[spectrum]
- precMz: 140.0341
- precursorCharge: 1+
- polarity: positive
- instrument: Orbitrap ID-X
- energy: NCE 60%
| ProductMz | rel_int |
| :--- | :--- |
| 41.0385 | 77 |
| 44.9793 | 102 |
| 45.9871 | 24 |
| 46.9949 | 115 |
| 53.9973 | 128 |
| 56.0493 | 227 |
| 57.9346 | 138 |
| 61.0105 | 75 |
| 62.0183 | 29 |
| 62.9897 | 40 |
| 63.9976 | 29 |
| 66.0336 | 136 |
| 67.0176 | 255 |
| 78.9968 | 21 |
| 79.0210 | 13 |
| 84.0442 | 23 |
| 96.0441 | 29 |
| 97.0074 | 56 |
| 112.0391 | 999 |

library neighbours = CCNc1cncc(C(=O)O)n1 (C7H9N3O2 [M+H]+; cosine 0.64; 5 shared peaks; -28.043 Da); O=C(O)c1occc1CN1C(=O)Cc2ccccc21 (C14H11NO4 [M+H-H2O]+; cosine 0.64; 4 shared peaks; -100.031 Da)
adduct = [M+H]+
candidate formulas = C4H7F2NS (+0.7 ppm), C6H5NO3 (-0.9 ppm)
formula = C6H5NO3
